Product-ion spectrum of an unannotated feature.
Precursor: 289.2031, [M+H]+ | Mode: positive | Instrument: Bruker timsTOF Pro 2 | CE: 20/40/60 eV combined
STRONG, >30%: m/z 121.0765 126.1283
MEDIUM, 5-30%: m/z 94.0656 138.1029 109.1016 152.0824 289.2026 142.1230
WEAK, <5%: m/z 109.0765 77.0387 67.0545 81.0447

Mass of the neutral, [M+H]+ basis: 289.2031 - 1.0073 = 288.1958 Da
Formula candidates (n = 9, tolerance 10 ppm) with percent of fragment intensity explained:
C13H25FN4O2 -1.1 ppm, 44%
C16H24N4O +2.8 ppm, 100%
C9H21FN10 +8.2 ppm, 94%
C16H24N4O is favoured by the fragmentation data (+2.8 ppm; RDBE 7).
Identify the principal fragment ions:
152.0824 C7H10N3O+, loss of C9H15N
138.1029 C7H12N3+, loss of C9H13NO
126.1283 C8H16N+, loss of C8H9N3O
121.0765 C7H9N2+, loss of C9H16N2O
109.1016 C8H13+, loss of C8H12N4O
109.0765 C6H9N2+, loss of C10H16N2O
94.0656 C6H8N+, loss of C10H17N3O
Putative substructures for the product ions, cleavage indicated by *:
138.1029 *NC1CCCc2cn[nH]c21
126.1283 *NC1CC12CCCCC2
121.0765 *C1CCCc2cn[nH]c21
109.1016 *C1CC12CCCCC2
Hence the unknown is O=C(NC1CCCc2cn[nH]c21)NC1CC12CCCCC2, corresponding to C16H24N4O.
